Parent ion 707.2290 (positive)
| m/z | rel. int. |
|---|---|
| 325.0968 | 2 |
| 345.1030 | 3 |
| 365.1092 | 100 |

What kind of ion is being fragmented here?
[2M+Na]+
Q: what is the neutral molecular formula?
C16H17F3N2O3
Instrument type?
Bruker timsTOF Pro 2
Collision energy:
stepped 20/40/60 eV
Collision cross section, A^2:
246.7
